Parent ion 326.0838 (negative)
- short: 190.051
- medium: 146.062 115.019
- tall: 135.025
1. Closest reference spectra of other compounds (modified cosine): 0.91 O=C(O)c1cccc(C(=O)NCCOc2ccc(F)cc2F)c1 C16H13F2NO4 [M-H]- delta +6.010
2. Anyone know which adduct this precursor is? [M-H]-
3. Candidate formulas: C18H14FNO4 (+1.2 ppm), C8H12F3N7O4 (+2.4 ppm), C12H19ClFNO6 (+7.9 ppm); 68 CHNOPSFCl formulas within 10 ppm
4. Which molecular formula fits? C18H14FNO4
5. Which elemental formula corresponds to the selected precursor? C18H13FNO4-
6. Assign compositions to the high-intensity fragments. 146.062 C9H8NO-, 135.025 C8H4FO-, 115.019 C8H3O-
7. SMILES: Cc1cc(C)c(C(=O)O)cc1NC(=O)c1cc2cccc(F)c2o1
8. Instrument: Bruker timsTOF Pro 2
9. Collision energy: 40 eV
10. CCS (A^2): 177.9
